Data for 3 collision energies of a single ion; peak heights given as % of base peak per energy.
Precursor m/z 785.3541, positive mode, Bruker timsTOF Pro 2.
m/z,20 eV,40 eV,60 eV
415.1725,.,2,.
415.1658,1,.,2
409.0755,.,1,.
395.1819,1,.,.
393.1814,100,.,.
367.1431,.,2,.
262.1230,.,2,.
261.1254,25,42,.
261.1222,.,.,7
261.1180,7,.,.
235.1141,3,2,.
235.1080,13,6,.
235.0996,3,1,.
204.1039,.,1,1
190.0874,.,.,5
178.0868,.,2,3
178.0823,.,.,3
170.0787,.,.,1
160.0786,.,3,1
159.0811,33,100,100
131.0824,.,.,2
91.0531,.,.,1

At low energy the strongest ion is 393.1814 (C23H25N2O4+), but at high energy 159.0811 (C11H11O+) outgrows it.
1. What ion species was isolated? [2M+H]+
2. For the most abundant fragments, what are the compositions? 393.1814 C23H25N2O4+, 235.1080 C12H15N2O3+, 159.0811 C11H11O+
3. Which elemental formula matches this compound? C23H24N2O4
4. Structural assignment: Cc1c(C(C)NC(=O)COc2ccc(N3CCCC3=O)cc2)oc2ccccc12
